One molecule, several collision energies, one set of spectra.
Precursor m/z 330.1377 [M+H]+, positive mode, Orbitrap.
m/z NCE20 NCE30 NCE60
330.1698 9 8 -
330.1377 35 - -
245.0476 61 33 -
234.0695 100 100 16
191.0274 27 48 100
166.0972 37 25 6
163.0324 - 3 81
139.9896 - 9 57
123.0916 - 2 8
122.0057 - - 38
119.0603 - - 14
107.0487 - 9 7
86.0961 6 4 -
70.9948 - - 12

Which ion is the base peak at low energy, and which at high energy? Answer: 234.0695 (C11H12N3OS+) and 191.0274 (C9H7N2OS+), respectively.
Propose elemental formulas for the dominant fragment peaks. 245.0476 C11H9N4OS+; 234.0695 C11H12N3OS+; 191.0274 C9H7N2OS+; 166.0972 C8H12N3O+; 163.0324 C8H7N2S+; 119.0603 C7H7N2+. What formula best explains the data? C16H19N5OS. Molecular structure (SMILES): Cc1cc(C)n(CCNC(=O)c2nc(-n3cccc3)sc2C)n1.
